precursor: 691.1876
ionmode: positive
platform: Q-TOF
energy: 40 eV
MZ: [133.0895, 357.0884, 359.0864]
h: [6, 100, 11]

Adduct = [2M+Na]+
Neutral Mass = 334.0987
Formula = C16H18N2O4S
Rdbe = 9
Smiles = COC(=O)c1cc(S(=O)(=O)N2c3ccccc3CC2C)cn1C
